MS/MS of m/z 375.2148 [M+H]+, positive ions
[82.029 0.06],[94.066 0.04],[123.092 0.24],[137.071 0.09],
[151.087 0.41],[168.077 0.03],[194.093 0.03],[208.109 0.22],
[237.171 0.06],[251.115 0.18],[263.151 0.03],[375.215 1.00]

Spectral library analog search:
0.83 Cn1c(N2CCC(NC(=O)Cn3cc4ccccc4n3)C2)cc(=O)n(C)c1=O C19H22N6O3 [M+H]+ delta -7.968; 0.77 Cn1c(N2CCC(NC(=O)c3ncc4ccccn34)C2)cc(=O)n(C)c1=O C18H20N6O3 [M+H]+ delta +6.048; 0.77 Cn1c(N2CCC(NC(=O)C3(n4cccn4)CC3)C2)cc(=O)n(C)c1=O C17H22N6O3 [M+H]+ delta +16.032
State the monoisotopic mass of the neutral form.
374.2066
Which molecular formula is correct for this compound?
C18H26N6O3
DBE:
9
Assigned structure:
CCc1cc(CC(=O)NC2CCN(c3cc(=O)n(C)c(=O)n3C)C2)n(C)n1
MS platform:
Bruker timsTOF Pro 2
Energy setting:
20/40/60 eV combined
Collision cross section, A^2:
181.0
